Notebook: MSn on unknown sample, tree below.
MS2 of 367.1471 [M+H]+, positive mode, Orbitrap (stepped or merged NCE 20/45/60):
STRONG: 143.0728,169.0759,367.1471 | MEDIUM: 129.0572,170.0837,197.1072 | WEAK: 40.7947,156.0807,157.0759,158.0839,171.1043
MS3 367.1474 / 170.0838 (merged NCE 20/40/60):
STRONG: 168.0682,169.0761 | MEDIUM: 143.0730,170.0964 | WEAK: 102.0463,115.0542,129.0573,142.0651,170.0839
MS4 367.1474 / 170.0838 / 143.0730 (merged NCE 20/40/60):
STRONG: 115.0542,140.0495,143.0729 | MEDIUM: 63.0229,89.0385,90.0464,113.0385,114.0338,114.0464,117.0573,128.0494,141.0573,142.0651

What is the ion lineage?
C21H23N2O2S+, minus C10H13O2S gives C11H10N2+, minus CHN gives C10H9N+
Which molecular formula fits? C21H22N2O2S. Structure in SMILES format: Cc1ccc(S(=O)(=O)c2cnc3ccccc3c2N2CCCC2)cc1C.
